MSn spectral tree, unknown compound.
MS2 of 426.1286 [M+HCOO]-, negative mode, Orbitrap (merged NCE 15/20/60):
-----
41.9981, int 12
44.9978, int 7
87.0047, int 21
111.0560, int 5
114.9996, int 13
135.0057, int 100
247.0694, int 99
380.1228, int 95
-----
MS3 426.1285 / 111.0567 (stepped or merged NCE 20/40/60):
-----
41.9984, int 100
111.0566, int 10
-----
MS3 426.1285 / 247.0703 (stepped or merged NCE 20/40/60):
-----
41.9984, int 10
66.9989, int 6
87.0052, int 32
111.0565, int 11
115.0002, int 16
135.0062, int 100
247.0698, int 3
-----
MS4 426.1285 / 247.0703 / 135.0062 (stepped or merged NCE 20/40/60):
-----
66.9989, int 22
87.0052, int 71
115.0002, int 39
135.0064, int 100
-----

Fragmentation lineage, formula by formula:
C19H19F3N3O5-, minus C14H12F3NO4 gives C5H7N2O-
C19H19F3N3O5-, minus C9H9NO3 gives C10H10F3N2O2-, minus C5H8N2O gives C5H2F3O-
{"formula": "C18H18F3N3O3", "smiles": "Cc1ccc(NC(=O)N2CCN(C(=O)c3ccoc3C(F)(F)F)CC2)cc1"}
